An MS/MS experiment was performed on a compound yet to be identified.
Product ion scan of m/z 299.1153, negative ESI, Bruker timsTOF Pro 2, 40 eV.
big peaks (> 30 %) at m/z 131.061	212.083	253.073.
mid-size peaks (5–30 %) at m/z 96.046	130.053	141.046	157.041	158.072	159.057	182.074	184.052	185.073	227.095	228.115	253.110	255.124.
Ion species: [M-H]-
From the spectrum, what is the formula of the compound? C15H16N4O3
Exam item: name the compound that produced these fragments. (2S,5R)-5-[(1-phenyl-1H-pyrazol-4-yl)carbamoyl]pyrrolidine-2-carboxylic acid
Output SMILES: O=C(O)C1CCC(C(=O)Nc2cnn(-c3ccccc3)c2)N1
